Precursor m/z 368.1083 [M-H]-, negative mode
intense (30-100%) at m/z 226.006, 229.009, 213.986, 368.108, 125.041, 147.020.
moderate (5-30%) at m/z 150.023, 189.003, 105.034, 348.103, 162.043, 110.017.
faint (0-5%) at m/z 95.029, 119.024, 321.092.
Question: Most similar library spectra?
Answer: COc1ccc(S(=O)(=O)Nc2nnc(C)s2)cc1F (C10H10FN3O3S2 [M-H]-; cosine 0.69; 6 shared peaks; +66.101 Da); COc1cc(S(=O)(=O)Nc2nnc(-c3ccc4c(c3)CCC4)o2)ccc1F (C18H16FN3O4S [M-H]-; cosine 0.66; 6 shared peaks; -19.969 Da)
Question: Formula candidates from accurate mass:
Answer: C16H20FN3O4S (-0.8 ppm), C9H23ClF2N5O4P (+3.1 ppm), C16H21ClFN5S (-9.3 ppm); 102 CHNOPSFCl formulas within 10 ppm
Question: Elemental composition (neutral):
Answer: C16H20FN3O4S
Question: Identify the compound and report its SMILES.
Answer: c1(F)cc(OC)ccc1S(=O)(=O)Nc1nnc(CC2CCCCC2)o1
Question: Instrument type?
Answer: Bruker timsTOF Pro 2
Question: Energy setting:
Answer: stepped 20/40/60 eV
Question: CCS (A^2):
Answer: 187.3
